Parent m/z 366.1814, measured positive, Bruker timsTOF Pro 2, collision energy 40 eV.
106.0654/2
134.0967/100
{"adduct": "[M+H]+", "neutral_mass": "365.1739", "formula": "C21H23N3O3", "name": "3-(6-methylpyridin-2-yl)propyl 2-(3-methoxyphenyl)-5-methyl-1H-imidazole-4-carboxylate", "smiles": "COc1cccc(-c2nc(C(=O)OCCCc3cccc(C)n3)c(C)[nH]2)c1"}
